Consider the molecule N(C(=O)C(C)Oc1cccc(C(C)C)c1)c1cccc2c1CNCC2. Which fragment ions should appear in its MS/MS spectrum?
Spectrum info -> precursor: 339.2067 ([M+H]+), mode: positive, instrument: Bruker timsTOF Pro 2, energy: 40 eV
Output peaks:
strong (>30%): 132.0816 [C9H10N+] 163.1126 [C11H15O+]
medium (5-30%): 120.0822 [C8H10N+] 121.0656 [C8H9O+] 131.0737 [C9H9N+] 146.0964 [C10H12N+] 147.0940 [C9H11N2+] 149.1088 [C9H13N2+] 158.0970 [C11H12N+] 159.1031 [C11H13N+] 174.0918 [C11H12NO+] 175.1238 [C11H15N2+] 185.1079 [C12H13N2+] 186.1150 [C12H14N2+] 201.1030 [C12H13N2O+] 203.1182 [C12H15N2O+]
Ion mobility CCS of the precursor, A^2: 190.0
